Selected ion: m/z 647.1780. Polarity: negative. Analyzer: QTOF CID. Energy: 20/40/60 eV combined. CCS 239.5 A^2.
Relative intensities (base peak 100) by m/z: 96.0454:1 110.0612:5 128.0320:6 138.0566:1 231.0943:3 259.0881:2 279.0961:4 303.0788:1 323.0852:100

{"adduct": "[2M-H]-", "formula": "C15H14F2N2O4", "fragments": "323.0852 C15H13F2N2O4-, 128.0320 C6H4F2N-, 110.0612 C6H8NO-", "smiles": "O=C(O)C1CC1C(=O)NC1CCN(c2c(F)cccc2F)C1=O", "name": "2-{[1-(2,6-difluorophenyl)-2-oxopyrrolidin-3-yl]carbamoyl}cyclopropane-1-carboxylic acid"}
